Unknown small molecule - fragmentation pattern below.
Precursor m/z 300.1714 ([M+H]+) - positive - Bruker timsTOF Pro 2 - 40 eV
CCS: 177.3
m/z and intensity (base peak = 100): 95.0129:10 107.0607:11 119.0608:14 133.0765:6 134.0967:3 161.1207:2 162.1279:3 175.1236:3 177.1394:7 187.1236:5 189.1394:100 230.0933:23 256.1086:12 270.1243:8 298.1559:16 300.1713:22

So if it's [M+H]+, the molecule itself is 300.1714 - 1.0073 = 299.1641 Da.
For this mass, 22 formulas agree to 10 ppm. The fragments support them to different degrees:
C8H23FN7O2P +2.1 ppm, 82%
C17H21N3O2 +2.5 ppm, 100%
C12H22ClN7 +5.4 ppm, 83%
With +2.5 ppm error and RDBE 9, C17H21N3O2 fits the fragments better than the alternatives.
Reading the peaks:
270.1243 C15H16N3O2+, loss of C2H6
256.1086 C14H14N3O2+, loss of C3H8
230.0933 C12H12N3O2+, loss of C5H10
189.1394 C12H17N2+, loss of C5H5NO2
119.0608 C7H7N2+, loss of C10H15NO2
107.0607 C6H7N2+, loss of C11H15NO2
95.0129 C5H3O2+, loss of C12H19N3
Everything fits o1ccc(C(=O)NCc2ccc(N3CCC(C)CC3)nc2)c1, a C17H21N3O2 molecule.
